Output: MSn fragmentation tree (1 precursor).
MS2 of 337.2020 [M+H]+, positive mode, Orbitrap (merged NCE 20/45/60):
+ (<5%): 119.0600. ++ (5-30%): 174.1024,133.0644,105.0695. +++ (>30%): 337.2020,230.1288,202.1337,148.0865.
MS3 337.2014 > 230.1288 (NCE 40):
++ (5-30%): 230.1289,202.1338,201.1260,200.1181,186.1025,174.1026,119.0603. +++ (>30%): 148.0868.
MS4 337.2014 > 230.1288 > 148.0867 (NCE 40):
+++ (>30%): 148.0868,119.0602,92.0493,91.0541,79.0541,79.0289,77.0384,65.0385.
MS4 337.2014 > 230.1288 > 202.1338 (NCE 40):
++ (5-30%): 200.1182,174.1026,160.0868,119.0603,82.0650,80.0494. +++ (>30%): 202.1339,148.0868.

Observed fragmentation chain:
C20H25N4O+ -(C7H9N)-> C13H16N3O+ -(C5H6O)-> C8H10N3+
C20H25N4O+ -(C7H9N)-> C13H16N3O+ -(CO)-> C12H16N3+
Q: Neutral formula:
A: C20H24N4O
Q: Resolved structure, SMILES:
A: Cc1cccc(NC(=O)C2CCN(c3ccc(C4CC4)nn3)CC2)c1
